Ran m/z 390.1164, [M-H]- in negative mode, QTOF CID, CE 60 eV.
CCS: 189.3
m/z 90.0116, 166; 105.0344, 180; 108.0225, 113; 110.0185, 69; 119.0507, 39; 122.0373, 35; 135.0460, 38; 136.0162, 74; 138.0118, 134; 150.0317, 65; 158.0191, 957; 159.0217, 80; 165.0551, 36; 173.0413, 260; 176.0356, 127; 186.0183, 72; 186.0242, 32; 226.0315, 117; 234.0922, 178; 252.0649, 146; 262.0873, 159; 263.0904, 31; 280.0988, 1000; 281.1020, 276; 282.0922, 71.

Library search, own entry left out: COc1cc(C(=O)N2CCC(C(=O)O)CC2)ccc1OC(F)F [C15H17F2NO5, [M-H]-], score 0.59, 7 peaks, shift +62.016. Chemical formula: C20H19F2NO5. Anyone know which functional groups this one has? carboxylic acid, amide, methoxy, benzene ring, pyrrolidine. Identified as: (5S)-1-[4-(difluoromethoxy)-3-methoxybenzoyl]-5-phenylpyrrolidine-2-carboxylic acid. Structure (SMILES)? COc1cc(C(=O)N2C(C(=O)O)CCC2c2ccccc2)ccc1OC(F)F.
